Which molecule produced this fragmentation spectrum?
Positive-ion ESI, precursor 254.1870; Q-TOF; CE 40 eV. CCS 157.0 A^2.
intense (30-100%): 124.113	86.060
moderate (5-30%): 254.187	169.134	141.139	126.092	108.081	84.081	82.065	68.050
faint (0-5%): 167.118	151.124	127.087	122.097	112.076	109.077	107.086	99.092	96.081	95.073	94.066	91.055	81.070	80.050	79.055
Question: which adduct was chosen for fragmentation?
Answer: [M+H]+
Question: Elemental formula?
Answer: C13H23N3O2
Question: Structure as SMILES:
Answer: CC1CC(NC(=O)C2CC(O)CN2)CN1C1CC1
